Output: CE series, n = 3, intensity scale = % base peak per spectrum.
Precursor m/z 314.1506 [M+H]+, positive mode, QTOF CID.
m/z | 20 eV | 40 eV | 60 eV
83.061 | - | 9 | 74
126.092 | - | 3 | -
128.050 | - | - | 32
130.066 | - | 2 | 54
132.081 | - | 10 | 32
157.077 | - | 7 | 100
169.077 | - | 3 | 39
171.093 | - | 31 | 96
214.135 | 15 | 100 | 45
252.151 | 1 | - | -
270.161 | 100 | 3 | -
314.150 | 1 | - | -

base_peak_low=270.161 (C16H20N3O+); base_peak_high=157.077 (C10H9N2+)
1. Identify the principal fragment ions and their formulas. 270.161 C16H20N3O+, 214.135 C13H16N3+, 171.093 C11H11N2+, 169.077 C11H9N2+, 157.077 C10H9N2+, 130.066 C9H8N+, 128.050 C9H6N+, 83.061 C4H7N2+
2. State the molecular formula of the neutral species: C17H19N3O3
3. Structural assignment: CC(C(=O)O)C(=O)N1CCN(c2cncc3ccccc23)CC1
